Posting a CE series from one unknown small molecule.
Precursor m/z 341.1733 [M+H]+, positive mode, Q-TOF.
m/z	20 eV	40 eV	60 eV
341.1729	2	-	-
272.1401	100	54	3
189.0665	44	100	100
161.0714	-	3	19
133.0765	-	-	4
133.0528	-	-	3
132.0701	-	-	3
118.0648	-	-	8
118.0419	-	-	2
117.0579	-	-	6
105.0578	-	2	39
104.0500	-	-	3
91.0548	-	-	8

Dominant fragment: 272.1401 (C15H18N3O2+) at low energy, 189.0665 (C10H9N2O2+) at high energy.
{"formula": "C17H20N6O2", "smiles": "C1CN(c2ccc(C(=O)N3CCCC3Cn3ccnn3)cc2)C(=O)N1", "name": "1-{4-[(2S)-2-[(1H-1,2,3-triazol-1-yl)methyl]pyrrolidine-1-carbonyl]phenyl}imidazolidin-2-one"}
